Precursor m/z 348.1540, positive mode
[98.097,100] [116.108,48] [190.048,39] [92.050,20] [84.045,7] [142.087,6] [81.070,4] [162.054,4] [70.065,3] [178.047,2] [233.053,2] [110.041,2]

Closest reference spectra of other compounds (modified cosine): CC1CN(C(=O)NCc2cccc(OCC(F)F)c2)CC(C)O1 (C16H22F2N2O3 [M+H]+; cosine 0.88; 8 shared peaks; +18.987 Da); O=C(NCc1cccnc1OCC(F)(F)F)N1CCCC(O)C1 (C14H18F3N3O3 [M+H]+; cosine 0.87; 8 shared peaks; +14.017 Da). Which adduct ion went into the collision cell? [M+H]+. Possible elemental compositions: C15H20F3N3O3 (+3.0 ppm), C12H27ClFN3O3S (+6.2 ppm), C12H24F3N3O3S (-6.7 ppm), C14H22FN3O6 (-7.3 ppm), C15H23ClF5N (+8.1 ppm); 61 CHNOPSFCl formulas within 10 ppm. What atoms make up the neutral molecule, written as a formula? C15H20F3N3O3. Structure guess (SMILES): CC1CN(C(=O)NCc2cccnc2OCC(F)(F)F)CC(C)O1. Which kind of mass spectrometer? Bruker timsTOF Pro 2. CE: 40 eV. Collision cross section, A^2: 176.8.
